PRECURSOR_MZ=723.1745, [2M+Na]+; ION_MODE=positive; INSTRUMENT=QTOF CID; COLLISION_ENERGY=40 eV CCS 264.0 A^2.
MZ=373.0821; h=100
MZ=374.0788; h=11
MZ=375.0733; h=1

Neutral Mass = 350.0912
Formula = C14H17F3N2O3S
